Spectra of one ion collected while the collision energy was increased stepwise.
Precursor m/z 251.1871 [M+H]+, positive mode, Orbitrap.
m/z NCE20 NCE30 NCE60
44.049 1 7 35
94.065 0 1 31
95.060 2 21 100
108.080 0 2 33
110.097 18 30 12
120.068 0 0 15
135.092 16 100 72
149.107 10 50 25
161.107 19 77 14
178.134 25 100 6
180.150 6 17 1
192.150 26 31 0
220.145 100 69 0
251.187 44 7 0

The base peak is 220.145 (C12H18N3O+) when the collision energy is low and 95.060 (C5H7N2+) when it is high.
{"fragments": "220.145 C12H18N3O+; 192.150 C11H18N3+; 180.150 C10H18N3+; 178.134 C10H16N3+; 161.107 C10H13N2+; 149.107 C9H13N2+; 135.092 C8H11N2+; 120.068 C7H8N2+", "formula": "C13H22N4O", "smiles": "C1(CNC(C)=O)CCCN(C)C1c1cnn(C)c1"}
